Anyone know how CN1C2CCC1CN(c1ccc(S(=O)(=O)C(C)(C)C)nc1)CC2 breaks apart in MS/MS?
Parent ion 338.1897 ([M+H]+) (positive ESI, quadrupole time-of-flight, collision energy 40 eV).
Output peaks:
x=218.1659 y=999, x=82.0653 y=403, x=137.1077 y=391, x=112.0997 y=380, x=123.0920 y=287, x=96.0810 y=227, x=80.0499 y=206, x=125.1077 y=202
